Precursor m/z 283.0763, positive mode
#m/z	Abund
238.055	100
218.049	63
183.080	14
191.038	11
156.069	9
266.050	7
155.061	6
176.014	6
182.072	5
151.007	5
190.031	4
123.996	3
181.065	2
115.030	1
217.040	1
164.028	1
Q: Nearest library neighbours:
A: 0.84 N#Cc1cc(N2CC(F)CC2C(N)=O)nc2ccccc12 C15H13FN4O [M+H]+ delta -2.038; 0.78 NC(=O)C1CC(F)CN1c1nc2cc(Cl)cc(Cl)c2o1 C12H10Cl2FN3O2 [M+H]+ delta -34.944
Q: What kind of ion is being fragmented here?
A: [M+H]+
Q: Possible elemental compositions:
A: C14H16Cl2N2 (-0.1 ppm), C9H15FN2O5S (+1.6 ppm), C9H13ClF2N4O2 (-1.7 ppm), C12H12ClFN4O (+2.3 ppm), C14H12F2O4 (-4.8 ppm); 44 CHNOPSFCl formulas within 10 ppm
Q: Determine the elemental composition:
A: C12H12ClFN4O
Q: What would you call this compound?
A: (2S,4R)-1-(5-chloro-3-cyano-4-methylpyridin-2-yl)-4-fluoropyrrolidine-2-carboxamide
Q: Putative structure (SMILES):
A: Cc1c(Cl)cnc(N2CC(F)CC2C(N)=O)c1C#N
Q: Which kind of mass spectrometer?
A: Bruker timsTOF Pro 2
Q: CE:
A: 20/40/60 eV combined
Q: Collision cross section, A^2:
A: 159.4
